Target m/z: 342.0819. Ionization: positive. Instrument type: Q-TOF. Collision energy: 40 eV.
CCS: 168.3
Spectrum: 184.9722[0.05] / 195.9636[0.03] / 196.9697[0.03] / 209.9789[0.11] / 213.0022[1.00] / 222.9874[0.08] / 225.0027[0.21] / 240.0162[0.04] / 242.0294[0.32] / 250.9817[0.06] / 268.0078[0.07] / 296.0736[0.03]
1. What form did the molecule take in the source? [M+H]+
2. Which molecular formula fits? C14H20BrN3O2
3. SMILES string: CC(C)C(O)C(=O)N1CCCC(c2ncc(Br)cn2)C1
4. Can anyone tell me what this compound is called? (2R)-1-[3-(5-bromopyrimidin-2-yl)piperidin-1-yl]-2-hydroxy-3-methylbutan-1-one
